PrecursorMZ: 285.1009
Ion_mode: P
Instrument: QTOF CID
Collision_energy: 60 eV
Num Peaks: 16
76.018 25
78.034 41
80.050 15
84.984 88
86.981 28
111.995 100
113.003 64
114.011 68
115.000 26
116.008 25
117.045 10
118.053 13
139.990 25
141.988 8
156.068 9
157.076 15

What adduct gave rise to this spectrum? [M+H]+
Identify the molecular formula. C13H17ClN2O3
Determine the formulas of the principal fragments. 114.011 C5H5ClN+, 111.995 C5H3ClN+, 78.034 C5H4N+
RDBE: 6
Candidate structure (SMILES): COCC1CC(OC)CN1C(=O)c1ccncc1Cl
